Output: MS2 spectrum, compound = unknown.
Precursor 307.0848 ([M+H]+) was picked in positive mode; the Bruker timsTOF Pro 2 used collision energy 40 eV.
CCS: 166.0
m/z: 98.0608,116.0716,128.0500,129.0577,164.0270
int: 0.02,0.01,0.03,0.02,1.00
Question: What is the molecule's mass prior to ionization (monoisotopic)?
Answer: 306.0771
Question: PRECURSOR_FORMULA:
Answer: C15H16ClN2O3+
Question: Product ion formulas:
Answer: 164.0270 C9H7ClN+
Question: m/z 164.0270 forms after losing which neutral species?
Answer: C6H9NO3
Question: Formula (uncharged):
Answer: C15H15ClN2O3
Question: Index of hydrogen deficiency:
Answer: 9
Question: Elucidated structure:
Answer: Clc1ccc2[nH]cc(CC(=O)NCC3(C(=O)O)CC3)c2c1
